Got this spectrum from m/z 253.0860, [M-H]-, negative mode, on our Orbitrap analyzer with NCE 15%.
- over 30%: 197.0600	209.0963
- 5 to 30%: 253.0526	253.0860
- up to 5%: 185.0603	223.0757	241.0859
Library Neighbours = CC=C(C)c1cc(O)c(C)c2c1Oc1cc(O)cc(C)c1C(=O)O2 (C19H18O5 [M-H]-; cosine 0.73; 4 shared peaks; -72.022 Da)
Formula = C16H14O3
Class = Benzenoids > Benzene and substituted derivatives > Benzophenones
Smiles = CC(C(=O)O)c1cccc(C(=O)c2ccccc2)c1
Name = Dexketoprofen
